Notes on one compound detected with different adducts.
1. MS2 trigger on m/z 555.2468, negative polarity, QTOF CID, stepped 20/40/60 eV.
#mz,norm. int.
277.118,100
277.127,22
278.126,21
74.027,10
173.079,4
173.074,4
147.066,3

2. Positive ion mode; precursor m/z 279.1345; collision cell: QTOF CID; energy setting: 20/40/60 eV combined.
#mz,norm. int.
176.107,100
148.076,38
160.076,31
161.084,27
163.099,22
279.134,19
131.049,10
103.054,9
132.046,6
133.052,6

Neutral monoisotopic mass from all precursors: 278.1270 from 555.2468 as [2M-H]-; 278.1272 from 279.1345 as [M+H]+.
formula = C14H18N2O4
fragments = from the [M+H]+ precursor, 176.107 C11H14NO+; 163.099 C10H13NO+; 161.084 C10H11NO+; 160.076 C10H10NO+; 148.076 C9H10NO+
smiles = COc1cccc2c1N(CC(=O)NCC(=O)O)CCC2
